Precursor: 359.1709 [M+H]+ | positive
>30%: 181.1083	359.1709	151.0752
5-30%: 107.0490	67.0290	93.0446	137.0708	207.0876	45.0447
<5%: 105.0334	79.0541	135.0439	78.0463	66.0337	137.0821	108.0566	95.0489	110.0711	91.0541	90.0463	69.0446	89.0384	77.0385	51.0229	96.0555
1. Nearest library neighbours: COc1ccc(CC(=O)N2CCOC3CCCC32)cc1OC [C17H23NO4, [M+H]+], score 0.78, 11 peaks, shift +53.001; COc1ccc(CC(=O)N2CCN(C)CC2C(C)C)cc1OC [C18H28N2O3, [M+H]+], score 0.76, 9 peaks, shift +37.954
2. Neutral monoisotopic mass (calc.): 358.1641
3. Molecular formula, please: C18H22N4O4
4. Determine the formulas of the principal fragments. 207.0876 C9H11N4O2+, 181.1083 C8H13N4O+, 151.0752 C9H11O2+, 135.0439 C8H7O2+, 107.0490 C7H7O+, 105.0334 C7H5O+, 79.0541 C6H7+, 78.0463 C6H6+
5. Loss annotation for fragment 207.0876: C9H12O2
6. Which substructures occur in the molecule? amide, methoxy, benzene ring, morpholine, pyrimidine
7. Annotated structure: COc1ccc(CC(=O)Nc2cc(N3CCOCC3)ncn2)cc1OC
8. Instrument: Orbitrap ID-X, MSn scans merged into one pseudo-MS2
9. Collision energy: stepped or merged NCE 20/40/45/60
